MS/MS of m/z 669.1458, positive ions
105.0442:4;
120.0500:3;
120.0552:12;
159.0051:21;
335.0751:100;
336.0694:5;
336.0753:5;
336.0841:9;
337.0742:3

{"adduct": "[2M+H]+", "formula": "C15H9F3N4O2", "fragments": "335.0751 C15H10F3N4O2+; 159.0051 C7H2F3O+; 120.0552 C6H6N3+", "rdbe": "12", "smiles": "O=C(NCc1nc(-c2ccccn2)no1)c1cc(F)c(F)c(F)c1", "instrument": "Bruker timsTOF Pro 2", "collision_energy": "stepped 20/40/60 eV"}
